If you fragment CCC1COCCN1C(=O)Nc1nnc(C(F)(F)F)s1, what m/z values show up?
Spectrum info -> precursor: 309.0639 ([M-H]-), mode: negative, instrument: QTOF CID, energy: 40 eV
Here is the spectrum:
182.094 (rel. 1.00) 167.985 (rel. 0.24) 109.002 (rel. 0.20) 309.066 (rel. 0.16) 152.083 (rel. 0.10) 140.071 (rel. 0.02)
Collision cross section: 164.6
